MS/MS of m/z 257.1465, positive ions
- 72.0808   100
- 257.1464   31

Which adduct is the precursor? [M+H]+
Formula: C13H18F2N2O
Identify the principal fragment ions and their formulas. 72.0808 C4H10N+
Count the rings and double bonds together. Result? 5
Does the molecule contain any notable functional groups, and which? amide; tertiary amine; benzene ring; aryl fluoride
Give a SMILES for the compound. CCN(C)CC(=O)NCCc1c(F)cccc1F
Instrument: Bruker timsTOF Pro 2
Which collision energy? stepped 20/40/60 eV
CCS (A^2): 156.4
